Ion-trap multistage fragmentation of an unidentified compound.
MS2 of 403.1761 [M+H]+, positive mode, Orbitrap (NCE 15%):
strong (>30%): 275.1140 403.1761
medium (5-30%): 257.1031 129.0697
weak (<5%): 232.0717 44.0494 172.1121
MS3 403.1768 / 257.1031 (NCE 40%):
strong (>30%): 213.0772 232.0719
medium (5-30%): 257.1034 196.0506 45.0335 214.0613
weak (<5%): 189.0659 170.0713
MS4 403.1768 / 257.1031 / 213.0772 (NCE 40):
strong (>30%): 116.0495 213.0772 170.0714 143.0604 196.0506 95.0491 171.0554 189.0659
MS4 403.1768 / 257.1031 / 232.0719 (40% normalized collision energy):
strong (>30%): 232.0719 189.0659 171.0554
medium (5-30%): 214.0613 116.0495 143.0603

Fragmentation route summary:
C23H23N4O3+, minus C10H10O gives C13H13N4O2+, minus C2H4O gives C11H9N4O+
1. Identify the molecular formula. C23H22N4O3
2. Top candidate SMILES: C1CN(C(=O)c2cc(C(N)=O)n(-c3ccccc3)n2)CC2(CCc3ccccc32)O1
